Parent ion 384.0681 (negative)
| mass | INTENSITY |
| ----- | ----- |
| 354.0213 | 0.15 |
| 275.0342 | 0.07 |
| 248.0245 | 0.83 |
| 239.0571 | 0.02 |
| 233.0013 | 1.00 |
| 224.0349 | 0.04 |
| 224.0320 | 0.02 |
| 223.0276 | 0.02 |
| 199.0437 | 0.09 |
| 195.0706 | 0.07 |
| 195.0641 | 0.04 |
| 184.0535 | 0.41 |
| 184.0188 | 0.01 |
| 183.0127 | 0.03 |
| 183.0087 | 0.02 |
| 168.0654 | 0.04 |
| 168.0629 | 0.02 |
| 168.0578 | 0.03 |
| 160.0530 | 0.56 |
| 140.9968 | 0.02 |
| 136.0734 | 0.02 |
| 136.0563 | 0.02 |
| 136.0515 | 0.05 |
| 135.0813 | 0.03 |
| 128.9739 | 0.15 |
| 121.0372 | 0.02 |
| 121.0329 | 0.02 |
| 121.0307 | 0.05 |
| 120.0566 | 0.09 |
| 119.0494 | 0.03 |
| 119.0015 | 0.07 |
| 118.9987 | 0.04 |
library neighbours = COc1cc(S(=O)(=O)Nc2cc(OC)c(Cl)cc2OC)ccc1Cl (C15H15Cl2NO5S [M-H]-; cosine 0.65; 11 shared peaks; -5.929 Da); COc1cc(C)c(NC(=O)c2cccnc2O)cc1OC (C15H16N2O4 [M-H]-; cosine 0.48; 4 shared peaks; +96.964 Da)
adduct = [M-H]-
candidate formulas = C17H20ClNO5S (+0.8 ppm), C23H15NO3S (-4.9 ppm), C14H11F4N7S (+5.5 ppm), C20H12N5O2P (+6.5 ppm); 165 CHNOPSFCl formulas within 10 ppm
formula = C17H20ClNO5S
fragments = 354.0213 C15H13ClNO5S-, 199.0437 C9H11O3S-, 160.0530 C7H11ClNO-, 135.0813 C9H11O-, 119.0494 C8H7O-
groups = methoxy, aniline nitrogen, sulfonamide, benzene ring, aryl chloride
smiles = CCc1cc(S(=O)(=O)Nc2cc(OC)c(Cl)cc2OC)ccc1OC
instrument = Bruker timsTOF Pro 2
collision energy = 60 eV
ccs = 189.4
